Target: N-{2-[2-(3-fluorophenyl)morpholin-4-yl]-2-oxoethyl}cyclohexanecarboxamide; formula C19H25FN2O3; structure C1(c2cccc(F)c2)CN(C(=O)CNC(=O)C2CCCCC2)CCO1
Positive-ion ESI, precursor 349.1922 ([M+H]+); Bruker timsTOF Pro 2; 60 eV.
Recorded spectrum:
tall (above 30% of base peak):
109.0454; 83.0857
medium (5-30%):
182.0985; 164.0878; 148.0565; 147.0613; 146.0531; 138.0716; 137.0640; 136.0569; 127.0545; 123.0606; 121.0447; 118.0652; 103.0548; 91.0549
